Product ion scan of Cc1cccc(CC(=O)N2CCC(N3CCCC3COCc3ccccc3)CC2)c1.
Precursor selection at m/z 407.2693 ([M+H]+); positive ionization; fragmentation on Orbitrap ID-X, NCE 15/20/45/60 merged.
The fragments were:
407.269 <1.000> C26H35N2O2+
299.212 <0.083> C19H27N2O+
204.138 <0.030> C13H18NO+
195.116 <0.030>
146.096 <0.035> C10H12N+
140.107 <0.051> C8H14NO+
124.112 <0.035> C8H14N+
110.096 <0.066> C7H12N+
105.069 <0.181> C8H9+
98.096 <0.059> C6H12N+
91.054 <0.706> C7H7+
84.080 <0.837> C5H10N+
67.054 <0.024> C5H7+
65.038 <0.020> C5H5+
56.049 <0.217> C3H6N+
55.054 <0.143> C4H7+
42.034 <0.027> C2H4N+
